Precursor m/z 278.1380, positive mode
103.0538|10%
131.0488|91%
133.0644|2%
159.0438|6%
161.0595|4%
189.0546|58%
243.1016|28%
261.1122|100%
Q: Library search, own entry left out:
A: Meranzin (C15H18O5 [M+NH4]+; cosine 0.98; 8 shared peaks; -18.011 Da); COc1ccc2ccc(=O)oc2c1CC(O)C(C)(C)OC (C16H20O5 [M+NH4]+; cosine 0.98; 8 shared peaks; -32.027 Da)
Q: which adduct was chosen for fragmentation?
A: [M+NH4]+
Q: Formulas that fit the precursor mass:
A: C16H17FS (+2.6 ppm), C15H16O4 (-2.6 ppm), C8H13FN6O3 (+3.3 ppm), C7H18ClFN4O3 (-3.7 ppm); 11 CHNOPSFCl formulas within 5 ppm
Q: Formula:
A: C15H16O4
Q: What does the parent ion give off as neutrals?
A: H3N (ammonia from the adduct) to 261.1122
Q: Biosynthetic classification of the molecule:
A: Shikimates and Phenylpropanoids; Coumarins; Simple coumarins
Q: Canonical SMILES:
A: C(C)(C)C(=O)Cc1c(OC)ccc2ccc(=O)oc12
Q: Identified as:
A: Isomeranzin
Q: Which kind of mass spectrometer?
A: Orbitrap ID-X
Q: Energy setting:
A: NCE 15/20/60 merged
